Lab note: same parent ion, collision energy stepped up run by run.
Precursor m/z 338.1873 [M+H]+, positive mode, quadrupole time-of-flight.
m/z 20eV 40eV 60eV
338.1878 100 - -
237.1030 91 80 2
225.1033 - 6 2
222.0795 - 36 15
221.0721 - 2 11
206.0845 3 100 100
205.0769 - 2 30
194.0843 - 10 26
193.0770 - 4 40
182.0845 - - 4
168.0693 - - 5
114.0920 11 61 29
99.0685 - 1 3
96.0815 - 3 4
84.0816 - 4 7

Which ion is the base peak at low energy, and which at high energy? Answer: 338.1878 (C20H24N3O2+) and 206.0845 (C14H10N2+), respectively.
Product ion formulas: 237.1030 C15H13N2O+; 222.0795 C14H10N2O+; 221.0721 C14H9N2O+; 206.0845 C14H10N2+; 205.0769 C14H9N2+; 194.0843 C13H10N2+; 193.0770 C13H9N2+; 114.0920 C6H12NO+. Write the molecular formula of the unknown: C20H23N3O2. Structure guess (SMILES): COc1ccc(-n2c(CN3CCOC(C)C3)nc3ccccc32)cc1.
